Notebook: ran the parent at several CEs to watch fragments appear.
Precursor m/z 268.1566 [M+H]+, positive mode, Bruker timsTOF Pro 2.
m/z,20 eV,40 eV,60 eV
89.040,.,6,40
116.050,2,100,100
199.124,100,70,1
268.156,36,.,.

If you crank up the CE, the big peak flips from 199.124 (C13H15N2+) to 116.050 (C8H6N+).
1. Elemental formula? C15H17N5
2. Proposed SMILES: C1CCCC(c2nnc[nH]2)N1Cc1cccc(C#N)c1
3. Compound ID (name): 3-{[2-(4H-1,2,4-triazol-3-yl)piperidin-1-yl]methyl}benzonitrile
